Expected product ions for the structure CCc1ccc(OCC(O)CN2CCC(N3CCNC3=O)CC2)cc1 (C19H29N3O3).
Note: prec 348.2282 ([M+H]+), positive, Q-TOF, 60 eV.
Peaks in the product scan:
[79.055, 19] | [82.065, 23] | [96.081, 26] | [98.097, 100] | [100.076, 25] | [105.070, 45] | [125.071, 95] | [139.087, 87]
Ion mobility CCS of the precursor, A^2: 189.0
